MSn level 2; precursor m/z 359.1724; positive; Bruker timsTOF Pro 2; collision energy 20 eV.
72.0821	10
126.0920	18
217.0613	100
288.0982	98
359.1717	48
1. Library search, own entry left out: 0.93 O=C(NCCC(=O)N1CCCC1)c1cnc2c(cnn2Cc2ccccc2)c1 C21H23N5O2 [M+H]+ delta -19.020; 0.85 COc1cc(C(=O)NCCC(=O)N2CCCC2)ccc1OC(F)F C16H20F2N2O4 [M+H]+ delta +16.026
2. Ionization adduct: [M+H]+
3. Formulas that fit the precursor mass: C18H28ClFN2S (+1.5 ppm), C18H22N4O4 (+2.8 ppm), C12H23N8O3P (+5.7 ppm); 65 CHNOPSFCl formulas within 10 ppm
4. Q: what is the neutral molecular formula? C18H22N4O4
5. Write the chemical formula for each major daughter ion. 288.0982 C14H14N3O4+, 217.0613 C11H9N2O3+, 126.0920 C7H12NO+
6. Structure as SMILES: Cc1nc(COc2ccc(C(=O)NCCC(=O)N3CCCC3)cc2)no1
